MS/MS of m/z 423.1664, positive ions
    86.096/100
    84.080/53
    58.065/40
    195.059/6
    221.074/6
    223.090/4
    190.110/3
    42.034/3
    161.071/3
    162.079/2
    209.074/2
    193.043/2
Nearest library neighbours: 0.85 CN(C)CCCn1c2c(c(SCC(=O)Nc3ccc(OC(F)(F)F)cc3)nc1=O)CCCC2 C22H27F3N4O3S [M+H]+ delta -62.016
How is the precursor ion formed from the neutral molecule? [M+H]+
What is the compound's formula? C20H24F2N4O2S
Which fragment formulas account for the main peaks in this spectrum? 86.096 C5H12N+; 84.080 C5H10N+; 58.065 C3H8N+
Characteristic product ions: 58.065 = dimethyliminium
In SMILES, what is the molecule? CN(C)CCCn1c2c(c(SCC(=O)Nc3ccc(F)cc3F)nc1=O)CCC2
Instrument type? Orbitrap ID-X
CE: NCE 60%
